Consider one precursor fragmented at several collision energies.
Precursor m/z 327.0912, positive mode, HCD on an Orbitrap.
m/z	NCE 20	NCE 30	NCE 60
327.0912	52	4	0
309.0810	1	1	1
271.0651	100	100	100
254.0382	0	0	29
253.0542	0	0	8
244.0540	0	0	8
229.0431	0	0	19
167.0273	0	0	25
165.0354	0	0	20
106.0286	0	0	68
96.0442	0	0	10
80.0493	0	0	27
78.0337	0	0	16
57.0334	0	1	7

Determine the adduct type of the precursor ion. [M+H]+. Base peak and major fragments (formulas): 271.0651 C13H11N4OS+; 254.0382 C13H8N3OS+; 165.0354 C7H7N3S+; 106.0286 C6H4NO+; 80.0493 C5H6N+; 78.0337 C5H4N+. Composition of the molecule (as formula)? C16H14N4O2S. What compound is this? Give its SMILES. CCC(=O)Nc1nc2ccc(NC(=O)c3cccnc3)cc2s1.
